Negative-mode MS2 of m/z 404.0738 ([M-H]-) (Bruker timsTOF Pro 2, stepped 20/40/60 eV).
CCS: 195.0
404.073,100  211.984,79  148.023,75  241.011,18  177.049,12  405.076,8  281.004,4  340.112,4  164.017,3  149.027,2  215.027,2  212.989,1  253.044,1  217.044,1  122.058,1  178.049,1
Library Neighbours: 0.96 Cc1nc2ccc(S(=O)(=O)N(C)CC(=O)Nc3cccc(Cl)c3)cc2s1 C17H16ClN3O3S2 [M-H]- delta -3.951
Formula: C18H19N3O4S2
Smiles: c1(NC(=O)CN(C)S(=O)(=O)c2ccc3nc(C)sc3c2)cccc(OC)c1
